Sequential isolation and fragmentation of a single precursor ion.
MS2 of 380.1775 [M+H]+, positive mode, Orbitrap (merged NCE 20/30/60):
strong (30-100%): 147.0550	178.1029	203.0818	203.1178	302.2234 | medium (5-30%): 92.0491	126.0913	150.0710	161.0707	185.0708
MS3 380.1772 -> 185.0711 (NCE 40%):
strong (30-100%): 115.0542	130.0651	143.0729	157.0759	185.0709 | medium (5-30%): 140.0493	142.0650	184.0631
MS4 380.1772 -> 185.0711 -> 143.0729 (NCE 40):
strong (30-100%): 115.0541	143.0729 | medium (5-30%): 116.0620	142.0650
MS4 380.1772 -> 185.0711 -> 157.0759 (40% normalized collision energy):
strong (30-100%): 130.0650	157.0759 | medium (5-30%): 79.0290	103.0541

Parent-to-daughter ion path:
C22H23FN3O2+ -(C11H14FNO)-> C11H9N2O+ -(CNO)-> C10H9N+
C22H23FN3O2+ -(C11H14FNO)-> C11H9N2O+ -(CO)-> C10H9N2+
Q: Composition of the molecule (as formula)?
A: C22H22FN3O2
Q: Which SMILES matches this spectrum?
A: O=C(CCCc1ccc2[nH]c(=O)[nH]c2c1)N1CC2(CCC2)c2c(F)cccc21
